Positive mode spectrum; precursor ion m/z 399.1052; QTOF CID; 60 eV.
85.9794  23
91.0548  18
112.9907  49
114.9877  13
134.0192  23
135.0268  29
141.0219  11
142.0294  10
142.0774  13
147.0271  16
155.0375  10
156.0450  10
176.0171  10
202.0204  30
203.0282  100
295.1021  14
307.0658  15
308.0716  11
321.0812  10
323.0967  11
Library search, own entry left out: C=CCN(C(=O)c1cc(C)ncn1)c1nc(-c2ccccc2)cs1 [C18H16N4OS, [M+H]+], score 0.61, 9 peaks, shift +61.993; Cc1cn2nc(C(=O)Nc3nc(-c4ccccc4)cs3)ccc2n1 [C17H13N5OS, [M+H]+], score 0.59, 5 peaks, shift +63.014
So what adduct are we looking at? [M+H]+
Monoisotopic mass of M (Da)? 398.0968
Which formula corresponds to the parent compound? C20H19ClN4OS
Fragment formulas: 323.0967 C17H15N4OS+, 321.0812 C17H13N4OS+, 295.1021 C16H15N4S+, 203.0282 C10H7N2OS+, 155.0375 C7H8ClN2+, 141.0219 C6H6ClN2+, 112.9907 C4H2ClN2+
Molecular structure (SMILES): C=CCN(C(=O)c1nc(C(C)C)ncc1Cl)c1nc(-c2ccccc2)cs1
